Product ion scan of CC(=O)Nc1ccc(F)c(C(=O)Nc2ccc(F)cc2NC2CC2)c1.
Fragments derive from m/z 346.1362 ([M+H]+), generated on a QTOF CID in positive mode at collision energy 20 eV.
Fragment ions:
strong (>30%): 180.0464 [C9H7FNO2+]
medium (5-30%): 137.0516 328.1259 [C18H16F2N3O+] 346.1363 [C18H18F2N3O2+]
CCS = 180.8
